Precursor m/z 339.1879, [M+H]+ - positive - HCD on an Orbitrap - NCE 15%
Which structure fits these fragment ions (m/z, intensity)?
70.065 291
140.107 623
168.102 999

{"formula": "C18H24F2N2O2", "groups": "amide, benzene ring, pyrrolidine, aryl fluoride", "smiles": "CCN(Cc1c(F)cccc1F)C(=O)C1CCCN1C(=O)C(C)C"}
